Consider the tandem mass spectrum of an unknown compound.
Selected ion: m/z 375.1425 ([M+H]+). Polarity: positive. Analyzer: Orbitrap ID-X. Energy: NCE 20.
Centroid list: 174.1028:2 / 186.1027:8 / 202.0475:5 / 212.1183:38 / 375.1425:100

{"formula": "C19H17F3N4O", "smiles": "N#Cc1cc2c(nc1N1CC(Oc3ccnc(C(F)(F)F)c3)C1)CCCC2"}
